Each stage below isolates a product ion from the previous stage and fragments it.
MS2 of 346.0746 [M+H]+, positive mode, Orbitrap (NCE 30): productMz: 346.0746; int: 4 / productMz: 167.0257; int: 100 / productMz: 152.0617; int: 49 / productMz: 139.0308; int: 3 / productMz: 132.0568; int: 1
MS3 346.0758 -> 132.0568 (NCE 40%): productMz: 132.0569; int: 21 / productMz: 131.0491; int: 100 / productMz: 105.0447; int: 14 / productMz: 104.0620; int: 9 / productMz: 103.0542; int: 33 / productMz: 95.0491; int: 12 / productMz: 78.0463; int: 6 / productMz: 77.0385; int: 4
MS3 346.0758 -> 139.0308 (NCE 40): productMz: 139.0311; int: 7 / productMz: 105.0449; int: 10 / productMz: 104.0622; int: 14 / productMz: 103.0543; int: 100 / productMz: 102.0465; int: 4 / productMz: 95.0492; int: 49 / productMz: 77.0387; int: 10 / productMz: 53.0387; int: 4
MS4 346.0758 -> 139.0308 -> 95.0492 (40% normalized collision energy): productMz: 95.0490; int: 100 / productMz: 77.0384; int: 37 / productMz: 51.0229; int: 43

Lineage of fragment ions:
C17H14ClFN3O2+ -(C9H6FN3O2)-> C8H8Cl+
formula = C17H13ClFN3O2
smiles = c12ccc(F)cc1c(NC(=O)C1CCOc3ccc(Cl)cc31)n[nH]2
